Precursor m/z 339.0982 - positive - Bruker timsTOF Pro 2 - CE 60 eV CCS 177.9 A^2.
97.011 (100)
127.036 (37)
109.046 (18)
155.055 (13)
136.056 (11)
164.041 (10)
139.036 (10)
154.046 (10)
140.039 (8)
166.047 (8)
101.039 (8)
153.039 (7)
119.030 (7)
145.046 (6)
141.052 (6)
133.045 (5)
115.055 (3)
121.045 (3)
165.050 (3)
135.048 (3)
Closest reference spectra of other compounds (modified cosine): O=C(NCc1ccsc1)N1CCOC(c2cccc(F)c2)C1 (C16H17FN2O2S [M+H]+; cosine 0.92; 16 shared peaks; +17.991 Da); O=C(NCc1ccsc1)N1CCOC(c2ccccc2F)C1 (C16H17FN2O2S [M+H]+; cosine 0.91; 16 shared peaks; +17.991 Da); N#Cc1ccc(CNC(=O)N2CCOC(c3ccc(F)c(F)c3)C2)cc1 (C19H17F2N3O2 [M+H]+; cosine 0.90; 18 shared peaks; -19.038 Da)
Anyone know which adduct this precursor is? [M+H]+
Exact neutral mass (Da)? 338.0901
Possible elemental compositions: C16H16F2N2O2S (+2.6 ppm), C21H13F3O (-2.7 ppm), C11H12ClFN10 (-2.9 ppm); 98 CHNOPSFCl formulas within 10 ppm
Elemental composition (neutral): C16H16F2N2O2S
Fragmentation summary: 166.047 C9H6F2N+, 154.046 C8H6F2N+, 145.046 C7H7F2O+, 141.052 C8H7F2+, 139.036 C8H5F2+, 127.036 C7H5F2+, 101.039 C8H5+, 97.011 C5H5S+
Compound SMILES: O=C(NCc1ccsc1)N1CCOC(c2ccc(F)c(F)c2)C1
